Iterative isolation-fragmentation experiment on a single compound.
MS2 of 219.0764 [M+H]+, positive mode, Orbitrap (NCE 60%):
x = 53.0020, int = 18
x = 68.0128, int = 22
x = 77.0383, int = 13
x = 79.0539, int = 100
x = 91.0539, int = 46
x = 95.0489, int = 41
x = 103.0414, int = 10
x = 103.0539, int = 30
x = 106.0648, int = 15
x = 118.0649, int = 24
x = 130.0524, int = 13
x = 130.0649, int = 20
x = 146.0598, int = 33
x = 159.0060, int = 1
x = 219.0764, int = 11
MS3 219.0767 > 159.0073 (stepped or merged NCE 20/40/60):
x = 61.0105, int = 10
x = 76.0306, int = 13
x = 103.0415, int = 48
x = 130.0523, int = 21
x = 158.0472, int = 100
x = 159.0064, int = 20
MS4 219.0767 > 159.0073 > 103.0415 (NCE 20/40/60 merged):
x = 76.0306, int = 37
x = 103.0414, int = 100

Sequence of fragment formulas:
C11H11N2O3+ -(C2H8N2)-> C9H3O3+
1. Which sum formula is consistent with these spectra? C11H10N2O3
2. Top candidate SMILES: Cc1ccc(-n2[nH]c(C(=O)O)cc2=O)cc1
